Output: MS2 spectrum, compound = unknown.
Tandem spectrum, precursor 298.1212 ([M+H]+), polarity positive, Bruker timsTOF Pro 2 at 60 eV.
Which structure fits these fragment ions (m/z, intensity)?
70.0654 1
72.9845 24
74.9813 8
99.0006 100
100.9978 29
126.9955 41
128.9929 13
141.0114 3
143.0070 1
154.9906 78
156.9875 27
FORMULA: C15H20ClNO3
GROUPS: amide, methoxy, benzene ring, aryl chloride
SMILES: COCC1CCN1C(=O)c1ccc(OC(C)C)cc1Cl
